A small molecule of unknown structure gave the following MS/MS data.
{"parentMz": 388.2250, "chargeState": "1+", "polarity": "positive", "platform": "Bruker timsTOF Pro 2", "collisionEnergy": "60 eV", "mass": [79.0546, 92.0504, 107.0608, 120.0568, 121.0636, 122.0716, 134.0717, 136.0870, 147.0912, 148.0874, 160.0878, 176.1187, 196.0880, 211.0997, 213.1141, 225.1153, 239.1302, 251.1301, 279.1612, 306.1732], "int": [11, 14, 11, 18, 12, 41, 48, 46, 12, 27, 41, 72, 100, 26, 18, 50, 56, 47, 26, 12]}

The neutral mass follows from [M+H]+ as 388.2250 - 1.0073 = 387.2177 Da.
With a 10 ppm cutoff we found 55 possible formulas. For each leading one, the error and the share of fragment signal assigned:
C19H34FN3S2 -0.2 ppm, 79%
C19H26FN7O -1.5 ppm, 100%
C22H25N7 +1.5 ppm, 100%
C21H30ClN5 -3.2 ppm, 88%
C21H29N3O4 +5.0 ppm, 100%
Fragment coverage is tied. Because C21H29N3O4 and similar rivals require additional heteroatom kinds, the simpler C22H25N7 is chosen (+1.5 ppm; RDBE 14).
Fragment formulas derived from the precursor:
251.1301 C15H15N4+, loss of C7H11N3
239.1302 C14H15N4+, loss of C8H11N3
225.1153 C13H13N4+, loss of C9H13N3
196.0880 C12H10N3+, loss of C10H16N4
176.1187 C10H14N3+, loss of C12H12N4
160.0878 C9H10N3+, loss of C13H16N4
136.0870 C7H10N3+, loss of C15H16N4
134.0717 C7H8N3+, loss of C15H18N4
122.0716 C6H8N3+, loss of C16H18N4
Fragment-to-structure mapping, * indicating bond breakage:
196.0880 *c1nc(-c2cccnc2)nc2c1CCC2
176.1187 *CCCC(C*)c1nncn1C1CC1
122.0716 *C(*)c1nncn1C1CC1
Record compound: 3-{4-[3-(4-cyclopropyl-4H-1,2,4-triazol-3-yl)piperidin-1-yl]-5H,6H,7H-cyclopenta[d]pyrimidin-2-yl}pyridine [C22H25N7] c1cncc(-c2nc3c(c(N4CCCC(c5nncn5C5CC5)C4)n2)CCC3)c1
